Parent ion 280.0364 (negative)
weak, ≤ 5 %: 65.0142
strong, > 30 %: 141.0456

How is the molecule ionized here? [M-H]-. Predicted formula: C12H9F2N3OS. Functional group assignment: thioether, benzene ring, indole. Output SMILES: FC(F)CSc1nnc(-c2c[nH]c3ccccc23)o1. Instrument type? Bruker timsTOF Pro 2. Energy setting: 60 eV. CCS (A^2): 250.2.
